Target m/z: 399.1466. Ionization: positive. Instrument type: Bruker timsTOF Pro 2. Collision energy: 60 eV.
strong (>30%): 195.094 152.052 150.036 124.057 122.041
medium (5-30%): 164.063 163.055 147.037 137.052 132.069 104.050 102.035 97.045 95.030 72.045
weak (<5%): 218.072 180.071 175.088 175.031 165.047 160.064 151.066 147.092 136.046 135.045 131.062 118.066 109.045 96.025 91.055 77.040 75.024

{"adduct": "[M+H]+", "neutral_mass": "398.1390", "formula": "C20H19FN4O4", "fragments": "195.094 C10H12FN2O+, 152.052 C8H7FNO+, 150.036 C8H5FNO+, 124.057 C7H7FN+, 122.041 C7H5FN+", "smiles": "CN(C)C(=O)c1cc(NCc2noc(C3COc4ccccc4O3)n2)ccc1F", "name": "5-({[5-(2,3-dihydro-1,4-benzodioxin-2-yl)-1,2,4-oxadiazol-3-yl]methyl}amino)-2-fluoro-N,N-dimethylbenzamide"}
